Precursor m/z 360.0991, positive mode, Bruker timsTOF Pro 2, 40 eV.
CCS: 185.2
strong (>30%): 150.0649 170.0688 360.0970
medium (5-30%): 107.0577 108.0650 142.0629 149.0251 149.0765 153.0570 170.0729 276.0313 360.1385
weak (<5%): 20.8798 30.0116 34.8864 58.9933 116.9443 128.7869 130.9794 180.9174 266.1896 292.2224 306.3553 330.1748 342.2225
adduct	[M+Na]+
neutral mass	337.1096
candidate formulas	C15H19N3O4S (+0.7 ppm), C13H21FNO6P (+2.5 ppm), C18H18F3NS (-3.9 ppm); 68 CHNOPSFCl formulas within 10 ppm
formula	C15H19N3O4S
precursor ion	C15H19N3NaO4S+
smiles	CC1(C)Cc2cccc(S(=O)(=O)Nc3nnc(CCC)o3)c2O1
